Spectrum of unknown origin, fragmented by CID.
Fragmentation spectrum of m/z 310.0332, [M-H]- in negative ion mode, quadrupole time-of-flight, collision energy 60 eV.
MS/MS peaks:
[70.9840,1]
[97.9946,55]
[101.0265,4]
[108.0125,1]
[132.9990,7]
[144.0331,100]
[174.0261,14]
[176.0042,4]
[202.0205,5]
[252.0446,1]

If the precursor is [M-H]-, then M = 310.0332 + 1.0073 = 311.0405 Da.
72 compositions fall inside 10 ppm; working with C12H13N3O3S2 (+2.1 ppm; RDBE 8).
Annotated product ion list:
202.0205 C10H6N2OS-, loss of C2H6NO2S
97.9946 C3H2N2S-, loss of C9H10NO3S
Solution: 4-(dimethylsulfamoyl)-N-(1,3-thiazol-2-yl)benzamide (C12H13N3O3S2), SMILES CN(C)S(=O)(=O)c1ccc(C(=O)Nc2nccs2)cc1.
